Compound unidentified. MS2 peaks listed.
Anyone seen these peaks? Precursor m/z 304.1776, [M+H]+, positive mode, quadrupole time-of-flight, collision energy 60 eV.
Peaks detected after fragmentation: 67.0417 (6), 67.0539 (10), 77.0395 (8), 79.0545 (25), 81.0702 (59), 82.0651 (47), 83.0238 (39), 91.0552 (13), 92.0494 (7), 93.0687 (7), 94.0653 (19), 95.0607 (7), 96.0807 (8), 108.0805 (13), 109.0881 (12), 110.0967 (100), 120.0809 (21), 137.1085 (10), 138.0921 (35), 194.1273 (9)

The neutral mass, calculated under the [M+H]+ assumption, is 304.1776 - 1.0073 = 303.1703 Da.
Candidate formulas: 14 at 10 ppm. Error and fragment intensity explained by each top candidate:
C12H22FN5O3 -1.1 ppm, 100%
C15H21N5O2 +2.6 ppm, 100%
C13H26N3O3P -2.8 ppm, 100%
C12H25N5O2S -8.5 ppm, 100%
Coverage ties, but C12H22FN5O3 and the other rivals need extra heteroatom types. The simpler C15H21N5O2 is right (+2.6 ppm; RDBE 8).
Going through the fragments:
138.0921 C8H12NO+, loss of C7H10N4O
110.0967 C7H12N+, loss of C8H10N4O2
91.0552 C7H7+, loss of C8H15N5O2
83.0238 C3H3N2O+, loss of C12H19N3O
82.0651 C5H8N+, loss of C10H14N4O2
81.0702 C6H9+, loss of C9H13N5O2
79.0545 C6H7+, loss of C9H15N5O2
The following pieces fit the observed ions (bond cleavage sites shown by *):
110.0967 *C1CCN(C(*)C)CC1
83.0238 *c1nc(C)no1
82.0651 *C1CCN(*)CC1
Answer: 1-[1-(3-cyclopropyl-1,2,4-oxadiazol-5-yl)ethyl]-4-(3-methyl-1,2,4-oxadiazol-5-yl)piperidine; C15H21N5O2; Cc1noc(C2CCN(C(C)c3nc(C4CC4)no3)CC2)n1
